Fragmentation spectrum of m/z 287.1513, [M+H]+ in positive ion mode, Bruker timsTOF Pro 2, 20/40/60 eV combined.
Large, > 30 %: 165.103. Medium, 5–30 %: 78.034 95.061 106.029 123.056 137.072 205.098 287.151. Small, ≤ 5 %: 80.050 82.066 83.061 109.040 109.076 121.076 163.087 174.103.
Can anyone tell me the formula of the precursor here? C15H19N4O2+
Identify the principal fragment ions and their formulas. 205.098 C11H13N2O2+, 165.103 C9H13N2O+, 137.072 C7H9N2O+, 106.029 C6H4NO+, 95.061 C5H7N2+
Which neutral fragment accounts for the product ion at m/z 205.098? C4H6N2
Provide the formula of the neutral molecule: C15H18N4O2
Q: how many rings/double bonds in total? 9
Deduced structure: c1(C(=O)NC2CCCOC2c2cnn(C)c2)ccncc1
